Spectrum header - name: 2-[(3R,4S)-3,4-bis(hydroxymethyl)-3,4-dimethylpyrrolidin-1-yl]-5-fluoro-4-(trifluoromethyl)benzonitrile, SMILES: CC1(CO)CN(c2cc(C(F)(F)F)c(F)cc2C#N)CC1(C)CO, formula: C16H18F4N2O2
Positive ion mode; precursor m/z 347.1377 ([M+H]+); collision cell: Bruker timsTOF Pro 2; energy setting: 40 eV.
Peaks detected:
329.1280 13 C16H17F4N2O+
311.1177 23 C16H15F4N2+
299.1172 43 C15H15F4N2+
296.0933 17 C15H12F4N2+
295.0883 12
294.0901 17 C16H12F4N+
282.0879 88 C15H12F4N+
281.0711 25
270.0892 42 C14H12F4N+
269.0721 26
268.0716 34
267.0661 47
257.0702 21 C12H9F4N2+
243.0548 15
231.0550 31
229.0389 13 C10H5F4N2+
217.0391 100
215.0235 25
111.0810 20 C7H11O+
95.0860 14 C7H11+
